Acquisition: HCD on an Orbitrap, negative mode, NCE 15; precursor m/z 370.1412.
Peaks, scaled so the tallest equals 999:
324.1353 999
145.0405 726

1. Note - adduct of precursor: [M+HCOO]-
2. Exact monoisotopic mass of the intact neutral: 325.1426
3. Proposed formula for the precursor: C19H20N3O5-
4. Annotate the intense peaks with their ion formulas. 324.1353 C18H18N3O3-, 145.0405 C8H5N2O-
5. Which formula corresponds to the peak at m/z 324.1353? C18H18N3O3-
6. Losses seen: CH2O2 (formic acid from the adduct) to 324.1353
7. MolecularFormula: C18H19N3O3
8. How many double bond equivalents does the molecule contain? 11
9. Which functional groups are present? amide; lactam; aniline nitrogen; benzene ring
10. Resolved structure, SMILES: CCOc1ccc(NC(=O)CC2Nc3ccccc3NC2=O)cc1
